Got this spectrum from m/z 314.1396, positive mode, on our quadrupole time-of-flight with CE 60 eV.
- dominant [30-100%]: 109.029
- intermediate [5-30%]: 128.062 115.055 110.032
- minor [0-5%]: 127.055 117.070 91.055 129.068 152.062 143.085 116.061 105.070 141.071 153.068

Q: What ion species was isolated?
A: [M+H]+
Q: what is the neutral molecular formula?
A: C18H19NO4
Q: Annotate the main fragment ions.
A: 128.062 C10H8+; 115.055 C9H7+; 109.029 C6H5O2+
Q: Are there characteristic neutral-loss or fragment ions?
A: 91.055 = benzyl/tropylium
Q: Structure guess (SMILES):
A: Cc1ccc(C(=O)N2CCC(c3ccccc3C(=O)O)CC2)o1
